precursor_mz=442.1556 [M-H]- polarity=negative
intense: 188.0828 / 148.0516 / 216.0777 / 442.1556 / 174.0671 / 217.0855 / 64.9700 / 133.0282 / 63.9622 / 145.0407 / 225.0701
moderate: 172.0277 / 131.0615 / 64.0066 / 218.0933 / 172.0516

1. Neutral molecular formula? C21H25N5O4S
2. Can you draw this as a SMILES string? c1c(-c2[nH]ncc2C(=O)N(C)C)oc(C)c1S(=O)(=O)N1CCN(c2ccccc2)CC1
3. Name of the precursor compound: N,N-DIMETHYL-5-{5-METHYL-4-[(4-PHENYLPIPERAZIN-1-YL)SULFONYL]FURAN-2-YL}-1H-PYRAZOLE-4-CARBOXAMIDE
4. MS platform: Orbitrap ID-X, MSn scans merged into one pseudo-MS2
5. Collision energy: NCE 20/40/45/60 merged
